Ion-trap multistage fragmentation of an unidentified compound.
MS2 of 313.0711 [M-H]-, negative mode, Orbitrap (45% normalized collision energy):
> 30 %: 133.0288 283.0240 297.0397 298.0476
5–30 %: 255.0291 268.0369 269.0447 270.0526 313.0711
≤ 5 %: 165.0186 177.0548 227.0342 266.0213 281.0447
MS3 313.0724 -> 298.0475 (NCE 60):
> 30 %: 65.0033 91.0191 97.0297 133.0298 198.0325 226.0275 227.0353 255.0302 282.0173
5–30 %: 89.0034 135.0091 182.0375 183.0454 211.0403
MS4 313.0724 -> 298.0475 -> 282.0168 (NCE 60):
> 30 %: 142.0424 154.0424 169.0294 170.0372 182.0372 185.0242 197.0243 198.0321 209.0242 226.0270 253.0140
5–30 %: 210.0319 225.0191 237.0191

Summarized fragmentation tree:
C17H13O6- -(CH3)-> C16H10O6- -(CH4)-> C15H6O6-
{"formula": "C17H14O6", "class": "Phenylpropanoids and polyketides > Flavonoids", "smiles": "c1c(OC)cc2oc(-c3ccc(O)c(O)c3)cc(=O)c2c1OC", "name": "5,7-Dimethoxyluteolin"}
